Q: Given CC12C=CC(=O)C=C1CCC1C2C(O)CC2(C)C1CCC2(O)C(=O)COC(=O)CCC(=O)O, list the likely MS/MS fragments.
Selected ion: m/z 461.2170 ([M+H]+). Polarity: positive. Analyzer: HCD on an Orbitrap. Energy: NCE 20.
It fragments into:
{101.0229, 38} C4H5O3+ / {147.0800, 100} C10H11O+ / {171.0797, 24} C12H11O+ / {173.0961, 22} C12H13O+ / {223.1118, 27} C16H15O+ / {237.1272, 27} C17H17O+ / {239.1423, 25} C17H19O+ / {263.1428, 23} C19H19O+ / {265.1581, 37} C19H21O+ / {267.1733, 17} C19H23O+ / {279.1737, 40} C20H23O+ / {289.1582, 74} C21H21O+ / {307.1688, 100} C21H23O2+ / {325.1790, 43} C21H25O3+
